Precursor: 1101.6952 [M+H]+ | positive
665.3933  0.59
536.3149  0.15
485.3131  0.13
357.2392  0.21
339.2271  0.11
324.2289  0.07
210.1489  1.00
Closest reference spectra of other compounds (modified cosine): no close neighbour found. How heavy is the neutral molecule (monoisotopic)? 1100.6886. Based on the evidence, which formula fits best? C60H92N8O11. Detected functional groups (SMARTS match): lactone, lactam, alcohol, benzene ring, pyrrolidine. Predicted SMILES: CC(C)C1C(=O)NC(Cc2ccccc2)C(=O)N(C)C(Cc2ccccc2)C(=O)N2CCCC2C(=O)NC(C(C)CC)C(=O)N(C)C(C(C)C)C(=O)NC(CC(C)C)C(=O)N(C)C(C(C)(C)O)C(=O)OC(C(C)CC)C(=O)N1C. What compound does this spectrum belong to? Aureobasidin A. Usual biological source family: Dothioraceae. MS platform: Orbitrap ID-X. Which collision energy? 20% (normalized).
